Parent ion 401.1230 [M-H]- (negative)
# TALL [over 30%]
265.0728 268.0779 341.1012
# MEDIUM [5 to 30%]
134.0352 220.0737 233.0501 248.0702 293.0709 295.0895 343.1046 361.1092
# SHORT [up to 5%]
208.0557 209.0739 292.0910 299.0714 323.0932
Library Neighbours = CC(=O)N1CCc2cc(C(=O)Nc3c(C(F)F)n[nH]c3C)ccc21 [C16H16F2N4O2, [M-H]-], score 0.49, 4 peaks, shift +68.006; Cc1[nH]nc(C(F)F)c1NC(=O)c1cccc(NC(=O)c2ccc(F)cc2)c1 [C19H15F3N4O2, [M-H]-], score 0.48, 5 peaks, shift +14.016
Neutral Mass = 402.1304
Candidate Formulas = C20H17F3N4O2 (-0.2 ppm), C16H22N2O10 (+7.0 ppm), C15H23ClF4N4S (+8.6 ppm), C22H24Cl2N2O (+9.2 ppm); 170 CHNOPSFCl formulas within 10 ppm
Formula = C20H17F3N4O2
Fragments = 361.1092 C20H14FN4O2-; 341.1012 C18H12F3N4-; 265.0728 C14H9N4O2-
Rdbe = 13
Smiles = Cc1ccc(C(=O)Nc2c(C(F)F)n[nH]c2C)cc1NC(=O)c1ccccc1F
Instrument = Bruker timsTOF Pro 2
Collision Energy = 40 eV
Ccs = 204.6
